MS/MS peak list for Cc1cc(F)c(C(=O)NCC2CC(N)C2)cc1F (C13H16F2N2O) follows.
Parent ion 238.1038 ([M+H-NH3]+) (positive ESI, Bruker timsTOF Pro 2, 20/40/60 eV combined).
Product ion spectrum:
M/Z|norm. int.|label
238.1043|0.15|C13H14F2NO+
184.0576|0.03|C9H8F2NO+
155.0309|1.00|C8H5F2O+
127.0358|0.34|C7H5F2+
107.0295|0.08|C7H4F+
101.0199|0.12|
67.0546|0.04|C5H7+
